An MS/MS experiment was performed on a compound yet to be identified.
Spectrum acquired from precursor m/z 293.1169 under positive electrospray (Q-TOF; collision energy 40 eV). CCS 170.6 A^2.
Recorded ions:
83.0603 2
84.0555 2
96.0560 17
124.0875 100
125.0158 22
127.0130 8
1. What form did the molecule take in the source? [M+H]+
2. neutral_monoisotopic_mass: 292.1091
3. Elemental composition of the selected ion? C14H18ClN4O+
4. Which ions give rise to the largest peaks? 125.0158 C7H6Cl+, 124.0875 C6H10N3+, 96.0560 C4H6N3+
5. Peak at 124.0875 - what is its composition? C6H10N3+
6. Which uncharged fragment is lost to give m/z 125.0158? C7H12N4O
7. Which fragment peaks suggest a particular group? 125.0158 = chlorobenzyl
8. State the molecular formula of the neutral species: C14H17ClN4O
9. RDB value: 8
10. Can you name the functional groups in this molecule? amide, benzene ring, aryl chloride
11. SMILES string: CCC(NC(=O)Cc1cccc(Cl)c1)c1nc(C)n[nH]1
